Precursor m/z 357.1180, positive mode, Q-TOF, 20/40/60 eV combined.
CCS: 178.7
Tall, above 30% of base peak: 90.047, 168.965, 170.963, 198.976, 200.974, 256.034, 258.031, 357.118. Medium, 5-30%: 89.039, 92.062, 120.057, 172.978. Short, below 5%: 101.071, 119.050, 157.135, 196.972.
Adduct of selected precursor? [M+H]+
Based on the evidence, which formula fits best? C16H25BrN2O2
Putative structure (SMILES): COc1ccc(Br)cc1CN(C)C(C)C(=O)NC(C)(C)C
Which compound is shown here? 2-{[(5-bromo-2-methoxyphenyl)methyl](methyl)amino}-N-tert-butylpropanamide
